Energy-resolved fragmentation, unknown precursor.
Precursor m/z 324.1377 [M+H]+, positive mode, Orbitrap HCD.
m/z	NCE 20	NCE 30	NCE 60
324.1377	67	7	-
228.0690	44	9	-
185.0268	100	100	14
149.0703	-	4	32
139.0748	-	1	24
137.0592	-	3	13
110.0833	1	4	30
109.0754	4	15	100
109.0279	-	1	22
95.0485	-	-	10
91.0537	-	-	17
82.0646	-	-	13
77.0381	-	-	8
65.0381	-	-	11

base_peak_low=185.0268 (C8H9O3S+); base_peak_high=109.0754 (C6H9N2+)
Question: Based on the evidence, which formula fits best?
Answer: C15H21N3O3S
Question: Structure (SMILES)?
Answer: CCOc1ccc(S(=O)(=O)N(C)Cc2cnn(C)c2C)cc1
